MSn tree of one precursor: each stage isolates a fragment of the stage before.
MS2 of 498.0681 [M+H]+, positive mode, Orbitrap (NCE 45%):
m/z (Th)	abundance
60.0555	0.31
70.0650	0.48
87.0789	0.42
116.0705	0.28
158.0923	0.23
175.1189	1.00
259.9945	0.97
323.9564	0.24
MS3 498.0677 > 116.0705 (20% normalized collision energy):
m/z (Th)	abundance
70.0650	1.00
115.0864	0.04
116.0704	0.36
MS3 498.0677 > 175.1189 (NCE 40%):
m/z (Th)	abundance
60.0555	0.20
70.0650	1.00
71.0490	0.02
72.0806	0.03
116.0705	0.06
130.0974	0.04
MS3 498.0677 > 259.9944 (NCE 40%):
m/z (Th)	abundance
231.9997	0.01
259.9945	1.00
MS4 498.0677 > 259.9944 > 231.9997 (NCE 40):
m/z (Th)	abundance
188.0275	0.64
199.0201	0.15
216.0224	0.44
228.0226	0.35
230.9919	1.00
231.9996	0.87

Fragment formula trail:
C17H20N7O5S3+ -(C12H10N6O3S3)-> C5H10NO2+
C17H20N7O5S3+ -(C11H5N3O3S3)-> C6H15N4O2+
Formula	C17H19N7O5S3
Class	Amino acids, peptides, and analogues
Smiles	NC(N)=NCCCC(NC(=O)c1sccc1NS(=O)(=O)c1cccc2nsnc12)C(=O)O
